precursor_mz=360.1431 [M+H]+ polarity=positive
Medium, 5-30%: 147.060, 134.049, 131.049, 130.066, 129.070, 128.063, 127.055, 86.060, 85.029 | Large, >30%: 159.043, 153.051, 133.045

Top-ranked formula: C17H20F3NO4. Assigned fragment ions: 159.043 C8H6F3+; 153.051 C9H7F2+; 85.029 C4H5O2+. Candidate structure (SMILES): CC(CC(=O)N1CCOC(CC(=O)O)C1)c1ccccc1C(F)(F)F. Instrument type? Bruker timsTOF Pro 2. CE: 60 eV. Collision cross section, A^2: 173.3.
